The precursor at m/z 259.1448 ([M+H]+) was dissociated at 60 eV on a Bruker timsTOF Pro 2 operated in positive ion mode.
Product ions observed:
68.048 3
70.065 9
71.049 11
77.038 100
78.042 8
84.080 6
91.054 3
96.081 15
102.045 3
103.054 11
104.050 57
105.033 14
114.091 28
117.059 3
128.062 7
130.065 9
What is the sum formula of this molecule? C15H18N2O2. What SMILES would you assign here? OC1CCN(Cc2cc(-c3ccccc3)no2)CC1.
